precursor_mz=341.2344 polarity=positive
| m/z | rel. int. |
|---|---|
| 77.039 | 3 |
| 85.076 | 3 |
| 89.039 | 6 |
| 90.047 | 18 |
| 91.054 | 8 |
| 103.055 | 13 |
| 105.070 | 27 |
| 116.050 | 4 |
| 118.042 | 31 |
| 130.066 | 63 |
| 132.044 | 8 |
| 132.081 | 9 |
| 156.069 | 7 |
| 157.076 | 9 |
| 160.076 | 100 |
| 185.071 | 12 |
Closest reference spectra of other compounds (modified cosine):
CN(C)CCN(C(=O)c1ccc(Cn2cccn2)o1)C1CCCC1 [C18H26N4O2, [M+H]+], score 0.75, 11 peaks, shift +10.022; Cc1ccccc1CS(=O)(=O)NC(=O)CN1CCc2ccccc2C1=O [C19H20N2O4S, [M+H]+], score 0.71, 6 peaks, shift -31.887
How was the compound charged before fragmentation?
[M+H]+
Computed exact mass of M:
340.2263
Possible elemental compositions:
C20H28N4O (+2.4 ppm), C18H33N2O2P (-2.5 ppm), C15H34FN2O3P (-5.8 ppm), C19H32O5 (+6.3 ppm), C16H34ClFN2O2 (-6.4 ppm); 20 CHNOPSFCl formulas within 10 ppm
Best-fit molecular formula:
C20H28N4O
Deduce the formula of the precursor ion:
C20H29N4O+
Can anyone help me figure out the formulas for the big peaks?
185.071 C11H9N2O+; 103.055 C8H7+; 90.047 C7H6+
Are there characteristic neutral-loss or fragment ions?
91.054 = benzyl/tropylium, 77.039 = phenyl
Annotation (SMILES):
CN(C)CCN(C(=O)c1ccc(Cn2ccnc2)cc1)C1CCCC1
MS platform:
Bruker timsTOF Pro 2
Energy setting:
60 eV
CCS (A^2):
193.4
